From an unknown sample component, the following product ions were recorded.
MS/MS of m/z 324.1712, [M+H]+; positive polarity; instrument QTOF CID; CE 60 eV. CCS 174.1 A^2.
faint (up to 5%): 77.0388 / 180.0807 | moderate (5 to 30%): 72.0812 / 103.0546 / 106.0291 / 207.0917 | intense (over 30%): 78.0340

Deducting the [M+H]+ adduct from the precursor gives 324.1712 - 1.0073 = 323.1639 Da.
Candidates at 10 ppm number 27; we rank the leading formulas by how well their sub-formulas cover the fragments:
C19H21N3O2 +1.7 ppm, 100%
C12H18FN9O +6.5 ppm, 100%
C17H26NO3P -3.4 ppm, 97%
C16H25N3O2S -8.7 ppm, 95%
C14H19F2N7 -9.5 ppm, 95%
Coverage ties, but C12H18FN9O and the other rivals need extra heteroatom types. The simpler C19H21N3O2 is right (+1.7 ppm; RDBE 11).
Product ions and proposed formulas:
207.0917 C14H11N2+, loss of C5H11NO2
106.0291 C6H4NO+, loss of C13H18N2O
103.0546 C8H7+, loss of C11H15N3O2
78.0340 C5H4N+, loss of C14H18N2O2
77.0388 C6H5+, loss of C13H17N3O2; phenyl
72.0812 C4H10N+, loss of C15H12N2O2
All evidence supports C19H21N3O2 with the connectivity O=C(NC(Cc1ccccc1)C(=O)N1CCCC1)c1ccccn1.
